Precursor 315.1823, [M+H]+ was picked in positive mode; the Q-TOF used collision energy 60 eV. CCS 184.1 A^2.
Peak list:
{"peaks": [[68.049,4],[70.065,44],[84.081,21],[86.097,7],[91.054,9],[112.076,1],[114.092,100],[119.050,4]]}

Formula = C17H22N4O2
Smiles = Cc1ccccc1C(=O)Nc1cnn(CCN2CCOCC2)c1
Name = 2-methyl-N-{1-[2-(morpholin-4-yl)ethyl]-1H-pyrazol-4-yl}benzamide
